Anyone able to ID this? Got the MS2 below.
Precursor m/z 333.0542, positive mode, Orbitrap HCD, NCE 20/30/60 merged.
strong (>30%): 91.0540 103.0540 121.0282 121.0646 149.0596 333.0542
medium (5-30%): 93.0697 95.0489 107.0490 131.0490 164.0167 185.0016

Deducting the [M+H]+ adduct from the precursor gives 333.0542 - 1.0073 = 332.0469 Da.
Filtering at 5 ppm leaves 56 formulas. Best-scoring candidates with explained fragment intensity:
C15H12N2O5S +0.7 ppm, 100%
C13H14F2N2O2S2 +1.3 ppm, 100%
C12H13FN2O6S -2.7 ppm, 100%
Coverage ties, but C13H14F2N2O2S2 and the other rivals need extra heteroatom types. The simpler C15H12N2O5S is right (+0.7 ppm; RDBE 11).
Going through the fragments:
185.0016 C6H5N2O3S+, loss of C9H8O2
149.0596 C9H9O2+, loss of C6H4N2O3S
121.0646 C8H9O+, loss of C7H4N2O4S
121.0282 C7H5O2+, loss of C8H8N2O3S
103.0540 C8H7+, loss of C7H6N2O5S
95.0489 C6H7O+, loss of C9H6N2O4S
91.0540 C7H7+, loss of C8H6N2O5S
Substructure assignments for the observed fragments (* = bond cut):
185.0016 *n1c(=O)n(O)c(=O)c2sccc21
149.0596 *CC1COc2ccccc2O1
121.0282 *COc1ccccc1O*
Match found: C15H12N2O5S / O=c1c2sccc2n(CC2COc3ccccc3O2)c(=O)n1O
Classification: Benzo-1,4-dioxanes
